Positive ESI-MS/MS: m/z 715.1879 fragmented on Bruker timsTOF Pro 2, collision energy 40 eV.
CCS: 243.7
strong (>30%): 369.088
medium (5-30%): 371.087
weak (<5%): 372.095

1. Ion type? [2M+Na]+
2. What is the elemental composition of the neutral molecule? C17H18N2O4S
